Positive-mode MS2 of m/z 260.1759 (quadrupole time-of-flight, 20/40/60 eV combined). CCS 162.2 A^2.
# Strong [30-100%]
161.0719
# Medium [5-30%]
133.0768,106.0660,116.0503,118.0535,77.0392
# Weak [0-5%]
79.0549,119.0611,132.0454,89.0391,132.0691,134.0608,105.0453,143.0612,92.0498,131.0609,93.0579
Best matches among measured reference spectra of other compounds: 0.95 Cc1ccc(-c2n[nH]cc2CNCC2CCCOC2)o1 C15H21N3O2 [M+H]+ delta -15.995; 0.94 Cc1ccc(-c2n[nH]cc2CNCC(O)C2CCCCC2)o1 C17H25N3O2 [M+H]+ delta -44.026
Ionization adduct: [M+H]+
What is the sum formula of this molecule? C15H21N3O
Write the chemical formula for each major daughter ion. 161.0719 C9H9N2O+, 133.0768 C8H9N2+, 118.0535 C7H6N2+, 79.0549 C6H7+, 77.0392 C6H5+
Elucidated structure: Cc1ccc(-c2n[nH]cc2CNCC2(C)CCC2)o1
